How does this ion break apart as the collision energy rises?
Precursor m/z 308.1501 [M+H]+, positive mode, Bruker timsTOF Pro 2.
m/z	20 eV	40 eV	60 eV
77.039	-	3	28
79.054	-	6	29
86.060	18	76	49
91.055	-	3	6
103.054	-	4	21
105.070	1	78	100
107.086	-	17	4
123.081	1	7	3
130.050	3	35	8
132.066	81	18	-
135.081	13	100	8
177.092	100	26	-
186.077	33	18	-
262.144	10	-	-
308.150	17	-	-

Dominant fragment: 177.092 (C11H13O2+) at low energy, 105.070 (C8H9+) at high energy.
{"fragments": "186.077 C8H12NO4+; 177.092 C11H13O2+; 135.081 C9H11O+; 132.066 C5H10NO3+; 130.050 C5H8NO3+; 107.086 C8H11+; 105.070 C8H9+; 103.054 C8H7+", "formula": "C16H21NO5", "smiles": "Cc1cccc(OCCC(=O)N2CCOCC2C(=O)O)c1C", "name": "4-[3-(2,3-dimethylphenoxy)propanoyl]morpholine-3-carboxylic acid"}
